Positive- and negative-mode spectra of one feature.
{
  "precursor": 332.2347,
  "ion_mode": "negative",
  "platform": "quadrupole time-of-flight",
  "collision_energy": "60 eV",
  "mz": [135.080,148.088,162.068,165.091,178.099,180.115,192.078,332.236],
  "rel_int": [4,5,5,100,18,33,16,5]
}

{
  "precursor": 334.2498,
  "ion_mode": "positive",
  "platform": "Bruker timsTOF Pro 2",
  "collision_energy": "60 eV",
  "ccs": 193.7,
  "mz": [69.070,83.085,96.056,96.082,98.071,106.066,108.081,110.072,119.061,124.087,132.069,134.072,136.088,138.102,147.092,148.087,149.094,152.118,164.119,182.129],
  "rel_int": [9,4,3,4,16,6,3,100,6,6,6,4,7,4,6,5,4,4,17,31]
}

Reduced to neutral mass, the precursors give 333.2420 from 332.2347 as [M-H]-; 333.2425 from 334.2498 as [M+H]+.
Molecular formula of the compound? C19H31N3O2. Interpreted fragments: from the [M-H]- precursor, 192.078 C9H10N3O2-; 180.115 C9H14N3O-; 178.099 C9H12N3O-; 162.068 C8H8N3O-; 148.088 C8H10N3-. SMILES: Cn1nc(C2CCCOC2)cc1NC(=O)CC1CCCC(C)(C)C1.
